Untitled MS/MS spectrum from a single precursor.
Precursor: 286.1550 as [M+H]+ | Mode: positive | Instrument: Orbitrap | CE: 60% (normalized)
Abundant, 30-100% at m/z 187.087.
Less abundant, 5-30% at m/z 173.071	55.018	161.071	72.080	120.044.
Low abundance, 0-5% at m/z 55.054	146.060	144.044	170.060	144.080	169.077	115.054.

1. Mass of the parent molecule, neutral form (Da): 285.1477
2. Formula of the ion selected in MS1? C16H20N3O2+
3. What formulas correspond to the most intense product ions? 187.087 C11H11N2O+, 173.071 C10H9N2O+, 161.071 C9H9N2O+, 72.080 C4H10N+, 55.018 C3H3O+
4. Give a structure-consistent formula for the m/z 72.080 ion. C4H10N+
5. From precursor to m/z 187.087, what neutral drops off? C5H9NO
6. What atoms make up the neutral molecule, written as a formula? C16H19N3O2
7. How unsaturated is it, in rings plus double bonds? 9
8. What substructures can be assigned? amide, benzene ring, pyrimidine
9. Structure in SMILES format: CC1CC1NC(=O)CCCc1nc2ccccc2c(=O)[nH]1
